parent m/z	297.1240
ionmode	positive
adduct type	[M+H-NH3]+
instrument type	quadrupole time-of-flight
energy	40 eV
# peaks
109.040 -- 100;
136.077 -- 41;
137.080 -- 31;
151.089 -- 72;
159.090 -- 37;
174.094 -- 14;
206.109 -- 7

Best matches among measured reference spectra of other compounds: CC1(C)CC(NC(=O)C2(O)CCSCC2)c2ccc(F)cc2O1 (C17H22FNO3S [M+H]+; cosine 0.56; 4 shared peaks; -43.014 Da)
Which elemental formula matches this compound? C17H19N3O3
Annotated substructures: amide; methoxy; benzene ring; pyrrolidine
Translate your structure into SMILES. COC1CC(C(N)=O)N(C(=O)c2ccc(-c3ccccc3)[nH]2)C1
